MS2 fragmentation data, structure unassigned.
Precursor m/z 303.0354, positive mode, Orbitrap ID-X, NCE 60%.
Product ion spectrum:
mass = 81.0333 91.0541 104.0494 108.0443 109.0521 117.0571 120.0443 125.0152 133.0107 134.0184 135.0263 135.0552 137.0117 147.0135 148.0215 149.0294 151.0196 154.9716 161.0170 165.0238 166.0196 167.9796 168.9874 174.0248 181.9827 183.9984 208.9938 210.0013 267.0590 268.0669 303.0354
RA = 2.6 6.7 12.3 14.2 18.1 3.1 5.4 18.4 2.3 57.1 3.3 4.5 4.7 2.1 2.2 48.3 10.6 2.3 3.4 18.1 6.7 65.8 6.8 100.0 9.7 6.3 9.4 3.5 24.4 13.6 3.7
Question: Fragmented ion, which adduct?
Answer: [M+H]+
Question: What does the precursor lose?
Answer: Cl (a chlorine radical) to 268.0669, ClH (hydrogen chloride) to 267.0590
Question: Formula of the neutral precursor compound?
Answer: C15H11ClN2OS
Question: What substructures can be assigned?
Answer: phenol, aniline nitrogen, benzene ring, thiazole, aryl chloride
Question: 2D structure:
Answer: c1(-c2csc(Nc3ccc(O)cc3)n2)ccc(Cl)cc1
Question: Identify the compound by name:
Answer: SKI II
